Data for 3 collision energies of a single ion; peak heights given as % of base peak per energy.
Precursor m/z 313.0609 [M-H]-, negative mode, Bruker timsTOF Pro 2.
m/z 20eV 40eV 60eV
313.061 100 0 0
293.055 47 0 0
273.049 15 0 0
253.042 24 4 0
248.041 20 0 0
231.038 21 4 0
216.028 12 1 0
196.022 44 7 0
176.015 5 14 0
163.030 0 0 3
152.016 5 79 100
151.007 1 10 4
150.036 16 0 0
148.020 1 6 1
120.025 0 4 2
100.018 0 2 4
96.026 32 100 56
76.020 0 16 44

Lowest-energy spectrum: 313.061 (C14H9F4N2O2-) on top. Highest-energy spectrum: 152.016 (C7H3FNO2-) on top.
Q: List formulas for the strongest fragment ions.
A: 293.055 C14H8F3N2O2-, 273.049 C14H7F2N2O2-, 253.042 C14H6FN2O2-, 248.041 C12H6F2N2O2-, 231.038 C12H5F2N2O-, 216.028 C9H5F3NO2-, 196.022 C9H4F2NO2-, 176.015 C9H3FNO2-
Q: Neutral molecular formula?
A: C14H10F4N2O2
Q: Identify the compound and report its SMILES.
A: O=C(Nc1ccc(F)cc1OCC(F)F)c1ccncc1F
